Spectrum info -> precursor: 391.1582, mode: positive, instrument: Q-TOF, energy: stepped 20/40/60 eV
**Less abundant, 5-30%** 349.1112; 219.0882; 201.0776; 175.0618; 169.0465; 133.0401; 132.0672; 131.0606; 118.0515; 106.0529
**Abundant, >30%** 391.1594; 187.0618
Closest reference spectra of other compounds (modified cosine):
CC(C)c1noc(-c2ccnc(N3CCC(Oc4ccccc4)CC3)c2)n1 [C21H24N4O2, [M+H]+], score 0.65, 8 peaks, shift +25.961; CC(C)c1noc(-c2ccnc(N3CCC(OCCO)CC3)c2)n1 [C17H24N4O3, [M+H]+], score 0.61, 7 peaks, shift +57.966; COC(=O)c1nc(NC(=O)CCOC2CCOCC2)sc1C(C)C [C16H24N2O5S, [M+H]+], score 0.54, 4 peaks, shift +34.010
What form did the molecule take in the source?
[M+H]+
Candidate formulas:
C14H32ClN2O4PS (+0.1 ppm), C19H20F2N4O3 (+1.5 ppm), C14H21ClF2N8O (+3.7 ppm), C13H30N2O7S2 (+3.8 ppm), C21H27ClN2OS (-6.0 ppm); 120 CHNOPSFCl formulas within 10 ppm
Which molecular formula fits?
C19H20F2N4O3
Label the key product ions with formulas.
349.1112 C16H15F2N4O3+, 187.0618 C9H7N4O+, 175.0618 C8H7N4O+
Compound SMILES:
CC(C)c1noc(-c2ccnc(NCC(O)COc3ccc(F)c(F)c3)c2)n1
